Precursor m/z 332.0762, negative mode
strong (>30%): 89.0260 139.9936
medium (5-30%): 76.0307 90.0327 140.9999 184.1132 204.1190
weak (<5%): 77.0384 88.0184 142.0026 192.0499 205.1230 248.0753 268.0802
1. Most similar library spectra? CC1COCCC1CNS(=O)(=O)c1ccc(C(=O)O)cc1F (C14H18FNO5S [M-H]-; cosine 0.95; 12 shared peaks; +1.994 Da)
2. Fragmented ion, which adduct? [M-H]-
3. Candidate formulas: C14H21Cl2N3S (+0.5 ppm), C13H15N7S2 (+1.3 ppm), C14H17F2NO4S (-3.5 ppm); 72 CHNOPSFCl formulas within 10 ppm
4. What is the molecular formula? C14H17F2NO4S
5. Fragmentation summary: 268.0802 C13H15FNO2S-, 192.0499 C7H11FNO2S-, 139.9936 C6H4O2S-, 76.0307 C6H4-
6. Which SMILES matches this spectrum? O=C(O)c1ccc(S(=O)(=O)NCC2CCCC(F)C2)c(F)c1
7. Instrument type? Bruker timsTOF Pro 2
8. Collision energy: 40 eV
9. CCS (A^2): 179.4
